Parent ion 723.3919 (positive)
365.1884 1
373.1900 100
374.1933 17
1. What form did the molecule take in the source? [2M+Na]+
2. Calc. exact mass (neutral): 350.2006
3. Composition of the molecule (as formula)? C19H27FN2O3
4. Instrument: Bruker timsTOF Pro 2
5. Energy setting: 40 eV
6. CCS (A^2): 262.1
